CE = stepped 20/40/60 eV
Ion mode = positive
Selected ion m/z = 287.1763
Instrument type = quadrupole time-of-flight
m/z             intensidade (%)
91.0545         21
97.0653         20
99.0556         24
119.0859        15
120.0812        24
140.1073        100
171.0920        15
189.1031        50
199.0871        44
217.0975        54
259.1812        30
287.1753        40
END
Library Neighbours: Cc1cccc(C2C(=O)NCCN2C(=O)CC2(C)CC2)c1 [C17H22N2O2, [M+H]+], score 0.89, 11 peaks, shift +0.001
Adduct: [M+H-H2O]+
Neutral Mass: 304.1787
Formula: C17H24N2O3
Neutral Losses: CO (carbon monoxide) to 259.1812
Groups: methoxy; urea; pyrrolidine; furan
Name: N-(cyclohex-2-en-1-yl)-2-[5-(methoxymethyl)furan-2-yl]pyrrolidine-1-carboxamide
Smiles: COCc1ccc(C2CCCN2C(=O)NC2C=CCCC2)o1
